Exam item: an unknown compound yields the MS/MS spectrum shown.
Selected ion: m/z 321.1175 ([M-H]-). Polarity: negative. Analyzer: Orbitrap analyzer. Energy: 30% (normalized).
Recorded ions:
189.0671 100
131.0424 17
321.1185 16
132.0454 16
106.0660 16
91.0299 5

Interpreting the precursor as [M-H]- gives M = 321.1175 + 1.0073, i.e. 322.1248 Da.
Accurate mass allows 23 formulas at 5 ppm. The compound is C15H16F2N4O2 (+2.0 ppm, 9 rings plus double bonds).
Explained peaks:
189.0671 C10H9N2O2-, loss of C5H6F2N2
132.0454 C8H6NO-, loss of C7H9F2N3O
131.0424 C5H5F2N2-, loss of C10H10N2O2
106.0660 C7H8N-, loss of C8H7F2N3O2
91.0299 C5H3N2-, loss of C10H12F2N2O2
Substructures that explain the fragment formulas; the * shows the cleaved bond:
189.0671 *C(=O)Nc1cc(C(=O)NC)ccc1C
131.0424 *c1cn(C)nc1C(F)F
106.0660 *Nc1cc(*)ccc1C
Final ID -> CNC(=O)c1ccc(C)c(NC(=O)c2cn(C)nc2C(F)F)c1 | C15H16F2N4O2
